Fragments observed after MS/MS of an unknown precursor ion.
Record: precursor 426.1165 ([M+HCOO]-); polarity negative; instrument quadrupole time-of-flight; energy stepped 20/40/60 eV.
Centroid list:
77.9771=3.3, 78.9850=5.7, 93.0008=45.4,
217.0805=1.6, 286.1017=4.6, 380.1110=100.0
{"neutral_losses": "CH2O2 (formic acid from the adduct) to 380.1110", "formula": "C17H23N3O3S2", "smiles": "c12ccccc1nc(C1CCN(C(=O)NC(C)CS(C)(=O)=O)CC1)s2"}
